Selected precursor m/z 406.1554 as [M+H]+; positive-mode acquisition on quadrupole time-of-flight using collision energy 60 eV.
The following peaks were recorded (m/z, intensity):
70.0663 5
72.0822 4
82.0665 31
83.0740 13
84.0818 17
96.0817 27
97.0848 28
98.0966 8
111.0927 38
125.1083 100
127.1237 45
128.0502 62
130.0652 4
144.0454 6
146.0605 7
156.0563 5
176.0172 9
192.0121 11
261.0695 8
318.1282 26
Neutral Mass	405.1471
Precursor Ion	C18H24N5O4S+
Fragments	128.0502 C9H6N+, 127.1237 C7H15N2+, 125.1083 C7H13N2+
Formula	C18H23N5O4S
Rdbe	10
Groups	amide; tertiary amine; sulfonamide; urea; benzene ring; pyridine
Smiles	CC(C(=O)NC(N)=O)N1CCCN(S(=O)(=O)c2cccc3cnccc23)CC1
